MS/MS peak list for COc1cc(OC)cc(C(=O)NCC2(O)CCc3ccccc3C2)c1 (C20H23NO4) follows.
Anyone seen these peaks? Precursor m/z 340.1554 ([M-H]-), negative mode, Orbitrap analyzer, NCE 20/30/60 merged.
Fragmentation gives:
| m/z | Rel. Int. | ion |
| ---: | ---: | ---: |
| 41.9980 | 120 | CNO- |
| 95.0132 | 41 | C5H3O2- |
| 122.0366 | 45 | C7H6O2- |
| 137.0601 | 35 | C8H9O2- |
| 156.0810 | 28 | C11H10N- |
| 159.0808 | 24 | C11H11O- |
| 180.0657 | 122 | C9H10NO3- |
| 184.0760 | 57 | C12H10NO- |
| 322.1440 | 1000 | C20H20NO3- |
| 340.1546 | 189 | C20H22NO4- |
